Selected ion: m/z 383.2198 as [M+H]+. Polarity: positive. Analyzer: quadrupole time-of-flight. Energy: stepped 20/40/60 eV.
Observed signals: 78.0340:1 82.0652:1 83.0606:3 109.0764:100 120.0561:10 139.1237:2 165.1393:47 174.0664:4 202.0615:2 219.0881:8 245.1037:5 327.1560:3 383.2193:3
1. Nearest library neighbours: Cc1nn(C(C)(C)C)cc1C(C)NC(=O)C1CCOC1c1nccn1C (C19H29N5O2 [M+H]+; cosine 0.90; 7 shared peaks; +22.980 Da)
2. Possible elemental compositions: C15H29F3N6S (-0.3 ppm), C20H26N6O2 (+2.1 ppm), C18H31N4O3P (-2.2 ppm), C12H27F5N6O2 (+2.5 ppm), C12H27FN8O5 (+9.6 ppm); 54 CHNOPSFCl formulas within 10 ppm
3. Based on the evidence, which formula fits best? C20H26N6O2
4. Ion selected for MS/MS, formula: C20H27N6O2+
5. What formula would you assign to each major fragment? 245.1037 C12H13N4O2+, 219.0881 C10H11N4O2+, 165.1393 C10H17N2+, 120.0561 C6H6N3+, 109.0764 C6H9N2+
6. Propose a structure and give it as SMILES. Cc1nn(C(C)(C)C)cc1C(C)NC(=O)CCc1nc(-c2ccccn2)no1
